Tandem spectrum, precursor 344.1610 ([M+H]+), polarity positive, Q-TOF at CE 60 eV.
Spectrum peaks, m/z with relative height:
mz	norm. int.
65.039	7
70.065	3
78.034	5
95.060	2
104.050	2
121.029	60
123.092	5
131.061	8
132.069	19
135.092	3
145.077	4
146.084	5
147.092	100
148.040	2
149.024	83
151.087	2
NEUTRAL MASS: 343.1532
PRECURSOR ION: C18H22N3O4+
DIAGNOSTIC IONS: 70.065 = pyrrolinium (proline/pyrrolidine immonium)
FORMULA: C18H21N3O4
RDBE: 10
SMILES: COC1CC(c2nc(C)c(C)[nH]2)N(C(=O)c2ccc3c(c2)OCO3)C1
